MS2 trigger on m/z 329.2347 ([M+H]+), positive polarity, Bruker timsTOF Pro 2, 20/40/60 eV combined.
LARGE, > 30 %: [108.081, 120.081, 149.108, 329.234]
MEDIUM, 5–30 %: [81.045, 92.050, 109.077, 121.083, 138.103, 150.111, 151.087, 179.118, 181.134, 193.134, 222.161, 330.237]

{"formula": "C19H28N4O", "smiles": "CCn1nccc1C1OCCCC1CNCCc1ccc(C)cn1"}
